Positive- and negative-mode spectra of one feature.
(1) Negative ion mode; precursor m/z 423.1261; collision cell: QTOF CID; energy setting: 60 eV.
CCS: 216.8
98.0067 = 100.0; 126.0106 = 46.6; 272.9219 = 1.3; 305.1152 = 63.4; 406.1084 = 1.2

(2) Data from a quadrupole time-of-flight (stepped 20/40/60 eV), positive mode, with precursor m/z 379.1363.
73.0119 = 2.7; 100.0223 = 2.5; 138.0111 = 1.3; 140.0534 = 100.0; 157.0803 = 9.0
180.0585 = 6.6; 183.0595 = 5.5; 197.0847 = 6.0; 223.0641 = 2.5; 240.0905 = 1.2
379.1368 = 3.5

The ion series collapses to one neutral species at 378.1279 from 423.1261 as [M+HCOO]-, 378.1290 from 379.1363 as [M+H]+.
Give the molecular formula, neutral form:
C18H23ClN4OS
What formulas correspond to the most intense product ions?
from the [M+H]+ precursor, 197.0847 C10H14ClN2+; 183.0595 C8H11N2OS+; 180.0585 C8H10N3S+; 157.0803 C7H13N2S+; 140.0534 C7H10NS+
Connectivity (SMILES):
Cc1cnc(C(C)(C)NC(=O)NC2CCN(c3cccc(Cl)c3)C2)s1
Title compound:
1-[1-(3-chlorophenyl)pyrrolidin-3-yl]-3-[2-(5-methyl-1,3-thiazol-2-yl)propan-2-yl]urea
